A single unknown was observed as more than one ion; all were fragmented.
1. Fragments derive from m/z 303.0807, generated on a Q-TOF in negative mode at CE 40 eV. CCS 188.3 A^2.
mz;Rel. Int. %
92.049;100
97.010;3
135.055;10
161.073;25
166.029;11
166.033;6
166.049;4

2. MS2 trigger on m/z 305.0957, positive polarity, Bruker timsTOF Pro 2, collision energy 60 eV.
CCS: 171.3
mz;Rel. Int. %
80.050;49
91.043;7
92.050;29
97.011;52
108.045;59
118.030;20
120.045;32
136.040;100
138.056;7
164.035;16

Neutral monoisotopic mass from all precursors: 304.0880 from 303.0807 as [M-H]-; 304.0884 from 305.0957 as [M+H]+.
1. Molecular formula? C15H16N2O3S
2. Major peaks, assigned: from the [M+H]+ precursor, 136.040 C7H6NO2+, 120.045 C7H6NO+, 108.045 C6H6NO+, 97.011 C5H5S+, 80.050 C5H6N+
3. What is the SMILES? Cc1ncc(C(=O)O)cc1C(=O)NC(C)Cc1ccsc1
4. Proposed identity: 6-methyl-5-{[1-(thiophen-3-yl)propan-2-yl]carbamoyl}pyridine-3-carboxylic acid
